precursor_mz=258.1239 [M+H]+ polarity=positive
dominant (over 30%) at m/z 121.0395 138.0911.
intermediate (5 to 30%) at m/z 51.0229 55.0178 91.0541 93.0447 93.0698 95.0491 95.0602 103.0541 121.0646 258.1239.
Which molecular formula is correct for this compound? C14H15N3O2. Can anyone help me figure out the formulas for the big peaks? 138.0911 C8H12NO+, 121.0646 C8H9O+, 121.0395 C6H5N2O+, 103.0541 C8H7+, 95.0602 C5H7N2+. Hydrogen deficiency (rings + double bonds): 9. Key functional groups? urea, pyridine, pyrrolidine, furan. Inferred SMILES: C(=O)(Nc1ccncc1)N1CCCC1c1ccco1. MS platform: Orbitrap ID-X, MSn scans merged into one pseudo-MS2. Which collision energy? stepped or merged NCE 20/30/40/60.
